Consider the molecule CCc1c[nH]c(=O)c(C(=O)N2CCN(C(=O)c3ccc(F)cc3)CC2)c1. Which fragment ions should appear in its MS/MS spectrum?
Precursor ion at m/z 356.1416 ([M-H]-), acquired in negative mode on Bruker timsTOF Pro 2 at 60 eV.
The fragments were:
ABUNDANT: m/z 107.038 / 122.061
LESS ABUNDANT: m/z 95.030 / 164.071 / 176.059 / 191.083
LOW ABUNDANCE: m/z 147.056 / 149.048
